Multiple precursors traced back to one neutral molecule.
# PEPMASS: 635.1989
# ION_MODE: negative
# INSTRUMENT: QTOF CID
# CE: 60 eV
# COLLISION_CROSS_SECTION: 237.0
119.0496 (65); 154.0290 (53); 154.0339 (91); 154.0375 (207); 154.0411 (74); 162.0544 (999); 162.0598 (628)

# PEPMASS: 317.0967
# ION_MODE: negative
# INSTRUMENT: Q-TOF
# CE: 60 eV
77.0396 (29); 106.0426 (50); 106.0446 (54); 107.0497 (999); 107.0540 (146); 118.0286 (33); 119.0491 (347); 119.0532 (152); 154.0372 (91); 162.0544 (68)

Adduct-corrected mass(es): 318.1031 from 635.1989 as [2M-H]-; 318.1040 from 317.0967 as [M-H]-.
formula: C16H18N2O3S
fragments: from the [M-H]- precursor, 162.0544 C9H8NO2-; 119.0491 C8H7O-; 107.0497 C7H7O-; 106.0426 C7H6O-
smiles: O=C(NCCc1cccc(O)c1)c1cnc(C2CCCO2)s1
